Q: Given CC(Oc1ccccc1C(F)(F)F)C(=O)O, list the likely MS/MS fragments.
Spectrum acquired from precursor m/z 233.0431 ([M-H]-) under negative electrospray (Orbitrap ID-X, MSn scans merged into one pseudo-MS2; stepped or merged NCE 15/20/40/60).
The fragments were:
above 30% of base peak: 161.0213
5-30%: 73.0082; 93.0144; 121.0094
